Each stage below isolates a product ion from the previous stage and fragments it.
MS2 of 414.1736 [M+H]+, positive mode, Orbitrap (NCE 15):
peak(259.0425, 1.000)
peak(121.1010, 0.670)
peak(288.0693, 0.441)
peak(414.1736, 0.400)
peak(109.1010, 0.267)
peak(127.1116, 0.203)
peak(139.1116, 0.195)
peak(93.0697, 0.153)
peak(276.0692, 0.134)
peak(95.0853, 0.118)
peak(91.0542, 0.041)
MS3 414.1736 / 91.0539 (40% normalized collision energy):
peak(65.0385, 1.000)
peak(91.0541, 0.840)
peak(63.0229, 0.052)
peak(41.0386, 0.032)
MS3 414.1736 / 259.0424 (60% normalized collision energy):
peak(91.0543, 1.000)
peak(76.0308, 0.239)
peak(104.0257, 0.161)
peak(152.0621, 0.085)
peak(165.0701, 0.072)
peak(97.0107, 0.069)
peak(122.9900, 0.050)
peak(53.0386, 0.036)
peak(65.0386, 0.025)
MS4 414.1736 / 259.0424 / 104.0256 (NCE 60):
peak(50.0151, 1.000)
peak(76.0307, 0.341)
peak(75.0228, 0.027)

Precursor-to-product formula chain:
C23H28NO4S+, minus C16H21NO4S gives C7H7+
C23H28NO4S+, minus C9H17NO gives C14H11O3S+, minus C7H7O2S gives C7H4O+
Question: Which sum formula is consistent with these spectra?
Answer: C23H27NO4S
Question: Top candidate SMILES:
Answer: CC1(CNC(=O)c2cccc(S(=O)(=O)Cc3ccccc3)c2)CCOC1C1CC1
